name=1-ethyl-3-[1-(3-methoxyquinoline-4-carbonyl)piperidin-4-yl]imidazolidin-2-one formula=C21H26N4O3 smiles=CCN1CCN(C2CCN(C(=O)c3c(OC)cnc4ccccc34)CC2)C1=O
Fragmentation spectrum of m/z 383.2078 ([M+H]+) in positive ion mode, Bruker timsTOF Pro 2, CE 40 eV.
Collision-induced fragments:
small [up to 5%]: [269.1281 [C16H17N2O2+] / 383.2080 [C21H27N4O3+]]
medium [5 to 30%]: [143.0369 / 160.0763 [C10H10NO+]]
large [over 30%]: [186.0557 [C11H8NO2+]]
